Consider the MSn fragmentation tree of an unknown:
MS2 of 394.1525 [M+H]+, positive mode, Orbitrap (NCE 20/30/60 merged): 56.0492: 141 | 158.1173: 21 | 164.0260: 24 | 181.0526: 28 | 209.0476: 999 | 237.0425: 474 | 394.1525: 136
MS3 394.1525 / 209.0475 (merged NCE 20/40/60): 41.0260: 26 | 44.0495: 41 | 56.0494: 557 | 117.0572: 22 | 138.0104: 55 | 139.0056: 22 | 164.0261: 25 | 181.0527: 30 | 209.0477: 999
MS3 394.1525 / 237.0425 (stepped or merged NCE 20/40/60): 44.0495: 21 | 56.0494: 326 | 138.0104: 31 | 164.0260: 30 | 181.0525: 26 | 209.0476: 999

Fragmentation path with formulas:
C19H25ClN3O4+, minus C9H15NO3 gives C10H10ClN2O+
C19H25ClN3O4+, minus C8H15NO2 gives C11H10ClN2O2+
Neutral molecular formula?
C19H24ClN3O4
Tentative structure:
CCOC(=O)C1CCCN(C(=O)CN2CCN(c3cccc(Cl)c3)C2=O)C1
